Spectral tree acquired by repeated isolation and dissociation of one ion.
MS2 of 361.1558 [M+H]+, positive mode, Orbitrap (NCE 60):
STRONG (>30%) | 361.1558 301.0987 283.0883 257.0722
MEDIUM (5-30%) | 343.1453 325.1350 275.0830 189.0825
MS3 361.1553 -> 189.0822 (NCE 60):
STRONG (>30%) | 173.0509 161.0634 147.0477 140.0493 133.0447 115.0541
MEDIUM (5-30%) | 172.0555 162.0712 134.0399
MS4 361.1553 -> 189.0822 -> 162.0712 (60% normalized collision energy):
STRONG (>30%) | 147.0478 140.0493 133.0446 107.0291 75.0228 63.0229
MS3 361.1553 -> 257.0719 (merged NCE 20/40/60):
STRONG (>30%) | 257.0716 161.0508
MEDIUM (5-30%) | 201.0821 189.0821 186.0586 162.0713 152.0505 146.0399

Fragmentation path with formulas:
C19H22FN2O4+ -(C5H12O2)-> C14H10FN2O2+
Suggest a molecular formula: C19H21FN2O4. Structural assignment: CC1CCc2c(N3CCC(O)CC3)c(F)cc3c(=O)c(C(=O)O)cn1c23. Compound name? nadifloxacin.
